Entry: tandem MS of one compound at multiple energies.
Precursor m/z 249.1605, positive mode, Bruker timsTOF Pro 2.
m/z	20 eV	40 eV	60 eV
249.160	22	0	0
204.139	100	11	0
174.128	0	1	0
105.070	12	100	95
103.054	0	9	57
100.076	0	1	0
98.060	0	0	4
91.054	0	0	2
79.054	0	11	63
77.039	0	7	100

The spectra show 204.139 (C13H18NO+) as the strongest signal at low energy, with 77.039 (C6H5+) taking its place at high energy.
- Which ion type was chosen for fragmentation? [M+H]+
- Fragmentation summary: 204.139 C13H18NO+, 105.070 C8H9+, 103.054 C8H7+, 79.054 C6H7+, 77.039 C6H5+
- Formula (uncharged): C14H20N2O2
- Annotation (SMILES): C1(C)OCCN(CCc2ccccc2)C1C(N)=O
